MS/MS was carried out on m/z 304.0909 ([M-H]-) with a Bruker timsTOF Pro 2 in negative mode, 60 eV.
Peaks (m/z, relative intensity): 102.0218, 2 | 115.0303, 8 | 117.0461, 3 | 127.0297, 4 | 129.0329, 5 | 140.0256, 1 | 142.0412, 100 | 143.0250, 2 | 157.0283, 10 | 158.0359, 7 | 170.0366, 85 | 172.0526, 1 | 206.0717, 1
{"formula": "C15H13F2N3O2", "groups": "amide, lactam, nitrile, benzene ring", "smiles": "N#Cc1ccc2c(c1)N(C(=O)CC1CC(F)(F)C1)CC(=O)N2"}
